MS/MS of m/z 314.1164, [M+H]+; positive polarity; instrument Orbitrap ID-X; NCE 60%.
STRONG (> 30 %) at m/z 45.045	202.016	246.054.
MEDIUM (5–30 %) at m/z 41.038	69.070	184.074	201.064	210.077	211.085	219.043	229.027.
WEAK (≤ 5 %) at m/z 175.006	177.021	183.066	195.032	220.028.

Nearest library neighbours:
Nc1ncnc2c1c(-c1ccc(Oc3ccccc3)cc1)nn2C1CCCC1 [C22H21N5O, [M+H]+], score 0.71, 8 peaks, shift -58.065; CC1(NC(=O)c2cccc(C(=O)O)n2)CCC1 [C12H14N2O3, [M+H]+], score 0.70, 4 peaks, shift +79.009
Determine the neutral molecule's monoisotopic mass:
313.1094
Possible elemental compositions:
C16H16ClN5 (-1.0 ppm), C13H19N3O4S (-1.6 ppm), C15H20ClNO4 (+3.3 ppm), C13H22ClF2NOS (+4.0 ppm); 22 CHNOPSFCl formulas within 5 ppm
What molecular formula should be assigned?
C16H16ClN5
Any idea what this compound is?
1-(2-chlorophenyl)-N-cyclopentyl-1H-pyrazolo[3,4-d]pyrimidin-4-amine
Candidate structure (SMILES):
n1cnc2c(cnn2-c2ccccc2Cl)c1NC1CCCC1
